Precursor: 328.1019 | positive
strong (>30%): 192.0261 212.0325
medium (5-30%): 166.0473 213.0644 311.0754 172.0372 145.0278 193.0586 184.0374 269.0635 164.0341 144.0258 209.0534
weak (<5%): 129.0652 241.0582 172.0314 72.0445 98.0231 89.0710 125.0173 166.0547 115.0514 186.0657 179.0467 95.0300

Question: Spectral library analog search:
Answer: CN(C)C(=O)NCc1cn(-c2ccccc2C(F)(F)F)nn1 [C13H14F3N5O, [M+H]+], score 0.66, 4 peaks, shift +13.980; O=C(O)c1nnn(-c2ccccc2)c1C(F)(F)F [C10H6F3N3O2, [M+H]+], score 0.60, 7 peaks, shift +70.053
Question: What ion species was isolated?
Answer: [M+H]+
Question: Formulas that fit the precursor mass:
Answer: C13H12F3N5O2 (+1.0 ppm), C7H18Cl2F3N7 (-2.0 ppm), C11H17N7OS2 (+3.1 ppm), C10H14ClN9O2 (-3.9 ppm), C8H15F2N7O3S (+6.4 ppm); 61 CHNOPSFCl formulas within 10 ppm
Question: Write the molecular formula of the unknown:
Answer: C13H12F3N5O2
Question: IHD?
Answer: 9
Question: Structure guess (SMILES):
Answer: NC(=O)CCNC(=O)c1cn(-c2ccccc2C(F)(F)F)nn1
Question: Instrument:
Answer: Bruker timsTOF Pro 2
Question: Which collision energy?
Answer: stepped 20/40/60 eV
Question: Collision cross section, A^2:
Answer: 236.8
